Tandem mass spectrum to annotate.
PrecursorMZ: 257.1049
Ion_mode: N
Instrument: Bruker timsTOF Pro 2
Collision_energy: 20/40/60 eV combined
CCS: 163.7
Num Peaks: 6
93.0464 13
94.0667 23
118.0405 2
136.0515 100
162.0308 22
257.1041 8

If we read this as [M-H]-, the neutral should be 257.1049 + 1.0073 = 258.1122 Da.
10 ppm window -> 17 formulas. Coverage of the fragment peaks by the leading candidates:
C13H14N4O2 +1.9 ppm, 100%
C11H19N2O3P -4.5 ppm, 100%
C8H15ClN8 +5.3 ppm, 100%
Tied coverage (C13H14N4O2 / C8H15ClN8). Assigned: C13H14N4O2 | +1.9 ppm | RDBE 9
Taking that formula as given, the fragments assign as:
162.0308 C7H4N3O2-, loss of C6H9N
136.0515 C6H6N3O-, loss of C7H7NO
94.0667 C6H8N-, loss of C7H5N3O2
93.0464 C5H5N2-, loss of C8H8N2O2
Observed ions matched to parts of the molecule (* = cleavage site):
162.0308 *C(=O)Nc1cccc(C(N)=O)n1
136.0515 *Nc1cccc(C(N)=O)n1
94.0667 *c1cc(C)[nH]c1C
93.0464 *Nc1cccc(*)n1
Structure: Cc1cc(C(=O)Nc2cccc(C(N)=O)n2)c(C)[nH]1 (C13H14N4O2).
